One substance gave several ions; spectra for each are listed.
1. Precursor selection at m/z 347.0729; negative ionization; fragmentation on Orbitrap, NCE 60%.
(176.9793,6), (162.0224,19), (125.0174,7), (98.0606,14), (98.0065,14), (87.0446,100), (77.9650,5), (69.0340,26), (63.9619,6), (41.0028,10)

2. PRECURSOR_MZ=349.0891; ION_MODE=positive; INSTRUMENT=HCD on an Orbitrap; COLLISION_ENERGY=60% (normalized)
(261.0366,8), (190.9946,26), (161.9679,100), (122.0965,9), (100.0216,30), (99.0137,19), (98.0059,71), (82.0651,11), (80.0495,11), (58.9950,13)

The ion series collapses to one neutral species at 348.0802 from 347.0729 as [M-H]-; 348.0818 from 349.0891 as [M+H]+.
What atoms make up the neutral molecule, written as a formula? C13H20N2O5S2
Interpreted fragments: from the [M-H]- precursor, 162.0224 C5H8NO3S-, 98.0606 C5H8NO-, 98.0065 C4H4NS-, 87.0446 C4H7O2-, 69.0340 C4H5O-
SMILES: s1c(S(=O)(=O)N2CCC(O)(C(C)(C)C(=O)O)CC2)cnc1C
What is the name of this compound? 2-{4-hydroxy-1-[(2-methyl-1,3-thiazol-5-yl)sulfonyl]piperidin-4-yl}-2-methylpropanoic acid
